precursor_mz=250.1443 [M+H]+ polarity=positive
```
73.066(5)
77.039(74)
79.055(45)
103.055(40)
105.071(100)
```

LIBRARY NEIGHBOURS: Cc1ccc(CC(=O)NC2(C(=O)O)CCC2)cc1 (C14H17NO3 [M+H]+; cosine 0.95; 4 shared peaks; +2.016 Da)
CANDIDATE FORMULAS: C7H19N7OS (-0.6 ppm), C14H19NO3 (+2.1 ppm), C11H20FNO4 (-2.5 ppm), C8H20N5O2P (+6.3 ppm), C12H16FN5 (-7.8 ppm); 8 CHNOPSFCl formulas within 10 ppm
FORMULA: C14H19NO3
DIAGNOSTIC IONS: 77.039 = phenyl
RDBE: 6
SMILES: COC(=O)C(C)(C)NC(=O)Cc1ccccc1C
INSTRUMENT: Bruker timsTOF Pro 2
COLLISION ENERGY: 60 eV
CCS: 153.3
